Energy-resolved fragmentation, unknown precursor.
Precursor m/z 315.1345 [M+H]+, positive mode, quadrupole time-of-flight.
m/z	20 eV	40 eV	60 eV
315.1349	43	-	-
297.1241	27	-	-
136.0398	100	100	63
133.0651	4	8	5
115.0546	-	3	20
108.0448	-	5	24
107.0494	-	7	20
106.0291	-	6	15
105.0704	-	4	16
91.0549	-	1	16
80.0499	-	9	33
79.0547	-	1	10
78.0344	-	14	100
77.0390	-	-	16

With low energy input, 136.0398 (C7H6NO2+) is the prominent product ion; with high energy input, 78.0344 (C5H4N+) is.
Note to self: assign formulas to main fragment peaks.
297.1241 C17H17N2O3+, 136.0398 C7H6NO2+, 115.0546 C9H7+, 108.0448 C6H6NO+, 107.0494 C7H7O+, 106.0291 C6H4NO+, 105.0704 C8H9+, 91.0549 C7H7+
Formula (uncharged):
C17H18N2O4
Suggested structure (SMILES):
COc1ncccc1C(=O)NC1(CO)COc2ccccc2C1
